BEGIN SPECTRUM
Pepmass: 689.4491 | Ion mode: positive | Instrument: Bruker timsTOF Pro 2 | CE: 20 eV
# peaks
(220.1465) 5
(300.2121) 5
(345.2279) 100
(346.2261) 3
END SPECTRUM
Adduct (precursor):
[2M+H]+
Molecular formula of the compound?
C19H28N4O2
RDB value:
8
SMILES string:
NC(=O)C1CCCN1Cc1cccc(NC(=O)C2CCCC(N)C2)c1
Which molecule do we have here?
1-{[3-(3-aminocyclohexaneamido)phenyl]methyl}pyrrolidine-2-carboxamide
